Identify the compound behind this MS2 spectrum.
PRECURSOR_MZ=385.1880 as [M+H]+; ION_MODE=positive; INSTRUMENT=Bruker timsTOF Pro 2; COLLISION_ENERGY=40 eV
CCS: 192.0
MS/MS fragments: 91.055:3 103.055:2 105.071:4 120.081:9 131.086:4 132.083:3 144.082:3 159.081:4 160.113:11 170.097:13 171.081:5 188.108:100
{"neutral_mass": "384.1798", "fragments": "188.108 C12H14NO+; 170.097 C12H12N+; 160.113 C11H14N+", "formula": "C20H24N4O4", "rdbe": "11", "smiles": "COCCn1nc(C(=O)NC(CN2CCCC2=O)c2ccccc2)ccc1=O"}
